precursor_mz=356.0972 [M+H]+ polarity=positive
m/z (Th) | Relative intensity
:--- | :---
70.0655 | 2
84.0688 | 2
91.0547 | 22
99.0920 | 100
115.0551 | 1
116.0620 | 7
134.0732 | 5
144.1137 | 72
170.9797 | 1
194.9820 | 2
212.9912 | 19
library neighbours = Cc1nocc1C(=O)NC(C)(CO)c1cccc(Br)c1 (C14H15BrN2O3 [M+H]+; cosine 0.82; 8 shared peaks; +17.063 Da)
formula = C15H22BrN3O2
fragments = 212.9912 C9H10BrO+, 144.1137 C6H14N3O+, 99.0920 C5H11N2+
groups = amide; alcohol; tertiary amine; benzene ring; piperazine; aryl bromide
smiles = CC(CO)(c1ccc(Br)cc1)N1CCN(CC(N)=O)CC1
instrument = Bruker timsTOF Pro 2
collision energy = 40 eV
ccs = 174.2
